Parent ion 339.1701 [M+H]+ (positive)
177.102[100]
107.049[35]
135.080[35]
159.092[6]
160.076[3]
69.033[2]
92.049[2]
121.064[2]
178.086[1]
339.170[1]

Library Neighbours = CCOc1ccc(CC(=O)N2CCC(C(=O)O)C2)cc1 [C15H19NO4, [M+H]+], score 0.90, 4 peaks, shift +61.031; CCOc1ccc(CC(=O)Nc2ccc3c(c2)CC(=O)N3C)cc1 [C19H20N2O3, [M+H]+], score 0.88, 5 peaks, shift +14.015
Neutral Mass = 338.1630
Formula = C20H22N2O3
Groups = amide, lactam, benzene ring
Smiles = CCOc1ccc(CC(=O)Nc2cccc(N3CCCC3=O)c2)cc1
Instrument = Orbitrap ID-X
Collision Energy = NCE 45
